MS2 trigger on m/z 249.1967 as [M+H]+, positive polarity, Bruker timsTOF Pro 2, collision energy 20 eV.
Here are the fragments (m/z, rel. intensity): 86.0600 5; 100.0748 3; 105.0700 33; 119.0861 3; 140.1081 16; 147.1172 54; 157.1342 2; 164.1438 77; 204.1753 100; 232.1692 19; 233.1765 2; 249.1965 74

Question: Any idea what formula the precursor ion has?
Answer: C15H25N2O+
Question: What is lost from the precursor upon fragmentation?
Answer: CH3NO (formamide (or NH3 + CO)) to 204.1753
Question: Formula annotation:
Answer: C15H24N2O
Question: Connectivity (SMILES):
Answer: Cc1ccccc1C(C)(C)CNC(=O)C(C)(C)N
Question: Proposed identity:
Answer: 2-amino-2-methyl-N-[2-methyl-2-(2-methylphenyl)propyl]propanamide
